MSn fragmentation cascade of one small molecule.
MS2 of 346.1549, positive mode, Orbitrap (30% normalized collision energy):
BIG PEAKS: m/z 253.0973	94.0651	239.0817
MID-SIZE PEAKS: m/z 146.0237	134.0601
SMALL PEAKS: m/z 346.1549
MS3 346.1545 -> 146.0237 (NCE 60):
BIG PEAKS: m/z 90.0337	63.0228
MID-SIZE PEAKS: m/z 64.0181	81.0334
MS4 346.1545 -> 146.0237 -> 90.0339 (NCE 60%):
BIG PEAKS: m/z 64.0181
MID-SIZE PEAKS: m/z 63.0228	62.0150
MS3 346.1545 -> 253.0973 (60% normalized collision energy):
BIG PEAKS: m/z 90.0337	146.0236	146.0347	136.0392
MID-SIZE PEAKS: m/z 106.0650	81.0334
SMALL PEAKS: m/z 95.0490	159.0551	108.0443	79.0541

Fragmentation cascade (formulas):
C21H20N3O2+ -(C13H16N2)-> C8H4NO2+ -(C2O2)-> C6H4N+
C21H20N3O2+ -(C6H7N)-> C15H13N2O2+
- What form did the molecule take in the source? [M+H]+
- Give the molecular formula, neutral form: C21H19N3O2
- Any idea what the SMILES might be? CN(C(=O)c1cccc(NC(=O)Nc2ccccc2)c1)c1ccccc1
